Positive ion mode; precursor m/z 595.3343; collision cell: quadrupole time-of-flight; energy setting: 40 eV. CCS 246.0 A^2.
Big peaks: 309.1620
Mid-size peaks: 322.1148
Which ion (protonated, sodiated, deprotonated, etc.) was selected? [2M+Na]+
Exact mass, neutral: 286.1715
Assigned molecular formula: C14H26N2O2S
Precursor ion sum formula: C28H52N4NaO4S2+
rdbe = 3
